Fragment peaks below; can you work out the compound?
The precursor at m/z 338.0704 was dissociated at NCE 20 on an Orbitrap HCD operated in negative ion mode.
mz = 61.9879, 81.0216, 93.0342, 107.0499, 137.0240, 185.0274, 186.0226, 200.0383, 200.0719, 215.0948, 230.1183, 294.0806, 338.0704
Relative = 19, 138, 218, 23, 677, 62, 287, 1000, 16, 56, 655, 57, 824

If [M-H]- is correct, the neutral compound is 338.0704 + 1.0073 = 339.0777 Da.
Candidate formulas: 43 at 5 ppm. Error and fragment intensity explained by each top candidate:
C15H17NO6S +0.1 ppm, 100%
C10H18ClN5O4S +2.6 ppm, 98%
C8H20ClF2N5OS2 +3.2 ppm, 86%
C7H20F2N5O2PS2 +3.7 ppm, 90%
Best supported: C15H17NO6S, mass error +0.1 ppm, RDBE 8.
Formulas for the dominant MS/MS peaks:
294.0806 C14H16NO4S-, loss of carbon dioxide (CO2)
200.0383 C8H10NO3S-, loss of C7H6O3
186.0226 C7H8NO3S-, loss of C8H8O3
185.0274 C8H9O3S-, loss of C7H7NO3
137.0240 C7H5O3-, loss of C8H11NO3S
93.0342 C6H5O-, loss of C9H11NO5S
Substructures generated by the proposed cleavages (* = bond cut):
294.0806 *c1cc(CNS(=O)(=O)c2ccc(OC)c(C)c2)oc1C
200.0383 *NS(=O)(=O)c1ccc(OC)c(C)c1
185.0274 *S(=O)(=O)c1ccc(OC)c(C)c1
137.0240 *Cc1cc(C(=O)O)c(C)o1
Formula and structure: C15H17NO6S; COc1ccc(S(=O)(=O)NCc2cc(C(=O)O)c(C)o2)cc1C
